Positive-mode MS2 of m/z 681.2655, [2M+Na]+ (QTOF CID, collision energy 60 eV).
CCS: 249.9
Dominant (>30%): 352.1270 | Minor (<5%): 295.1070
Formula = C17H19N3O4
Groups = amide, benzene ring
Smiles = Cc1nnc(CC2CCC(NC(=O)c3cccc4c3OCO4)C2)o1
